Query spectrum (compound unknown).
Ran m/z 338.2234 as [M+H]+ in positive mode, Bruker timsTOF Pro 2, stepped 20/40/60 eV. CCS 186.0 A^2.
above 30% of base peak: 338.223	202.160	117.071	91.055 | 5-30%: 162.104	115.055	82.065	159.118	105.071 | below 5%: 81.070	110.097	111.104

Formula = C21H27N3O
Name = 2-(3-ethyl-4-phenylpiperidin-1-yl)-N-[(pyridin-3-yl)methyl]acetamide
Smiles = CCC1CN(CC(=O)NCc2cccnc2)CCC1c1ccccc1
